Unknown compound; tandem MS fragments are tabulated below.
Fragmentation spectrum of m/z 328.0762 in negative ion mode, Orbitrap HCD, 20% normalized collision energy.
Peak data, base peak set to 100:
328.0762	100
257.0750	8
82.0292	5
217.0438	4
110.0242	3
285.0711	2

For [M-H]- the neutral molecule weighs 328.0762 + 1.0073 = 329.0835.
Within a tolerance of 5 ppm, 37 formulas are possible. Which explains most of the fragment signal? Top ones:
C10H14F3N3O6 0.0 ppm, 100%
C16H15N3O3S +0.2 ppm, 100%
C11H18F2NO6P -1.5 ppm, 100%
C12H18ClF2NO5 -2.1 ppm, 100%
Equal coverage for C16H15N3O3S and C10H14F3N3O6 in the MS/MS; the formula we report is C16H15N3O3S (+0.2 ppm, RDBE 11).
Can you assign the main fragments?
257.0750 C14H13N2OS-, loss of C2HNO2
217.0438 C11H9N2OS-, loss of C5H5NO2
110.0242 C5H4NO2-, loss of C11H10N2OS
82.0292 C4H4NO-, loss of C12H10N2O2S
Portions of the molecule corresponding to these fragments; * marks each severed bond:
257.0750 *CCC(*)NC(=O)c1cccc(-c2nc(C)cs2)c1
217.0438 *NC(=O)c1cccc(-c2nc(C)cs2)c1
110.0242 *C1CCC(=O)NC1=O
All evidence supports C16H15N3O3S with the connectivity c1(-c2nc(C)cs2)cccc(C(=O)NC2CCC(=O)NC2=O)c1.
